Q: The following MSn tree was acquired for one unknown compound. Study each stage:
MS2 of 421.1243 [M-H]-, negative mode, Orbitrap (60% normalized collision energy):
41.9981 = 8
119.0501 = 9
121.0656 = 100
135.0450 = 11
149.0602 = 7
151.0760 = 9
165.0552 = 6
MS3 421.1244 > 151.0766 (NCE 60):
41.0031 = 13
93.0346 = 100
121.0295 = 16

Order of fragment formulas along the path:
C19H21N2O9- -(C10H10N2O7)-> C9H11O2-
{"formula": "C19H22N2O9", "name": "kipukasin E", "smiles": "COc1cc(C)c(C(=O)OC2C(O)C(CO)OC2n2ccc(=O)[nH]c2=O)c(OC)c1"}
